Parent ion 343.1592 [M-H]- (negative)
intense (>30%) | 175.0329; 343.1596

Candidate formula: C18H24N4OS. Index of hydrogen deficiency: 9. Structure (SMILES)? CC(CN1CCCCC1)NC(=O)Nc1nc(-c2ccccc2)cs1. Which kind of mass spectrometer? Bruker timsTOF Pro 2. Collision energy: 20 eV. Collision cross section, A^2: 203.8.
